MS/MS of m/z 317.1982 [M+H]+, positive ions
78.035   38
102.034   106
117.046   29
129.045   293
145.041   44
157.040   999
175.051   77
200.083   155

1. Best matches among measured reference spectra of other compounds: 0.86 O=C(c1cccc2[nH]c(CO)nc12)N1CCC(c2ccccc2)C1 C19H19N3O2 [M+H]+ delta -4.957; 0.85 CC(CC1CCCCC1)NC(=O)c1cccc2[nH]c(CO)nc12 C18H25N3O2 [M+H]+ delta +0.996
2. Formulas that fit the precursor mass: C15H29N2O3P (-2.1 ppm), C17H24N4O2 (+3.2 ppm), C10H21FN10O (+8.0 ppm); 19 CHNOPSFCl formulas within 10 ppm
3. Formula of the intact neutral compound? C17H24N4O2
4. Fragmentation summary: 200.083 C11H10N3O+, 157.040 C9H5N2O+, 129.045 C8H5N2+
5. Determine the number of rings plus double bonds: 8
6. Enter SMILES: CC1(C)CCN(CCNC(=O)c2ccc3[nH]c(CO)nc3c2)C1
7. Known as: N-[2-(3,3-dimethylpyrrolidin-1-yl)ethyl]-2-(hydroxymethyl)-1H-1,3-benzodiazole-5-carboxamide
8. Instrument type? Bruker timsTOF Pro 2
9. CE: 60 eV
10. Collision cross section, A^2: 183.5
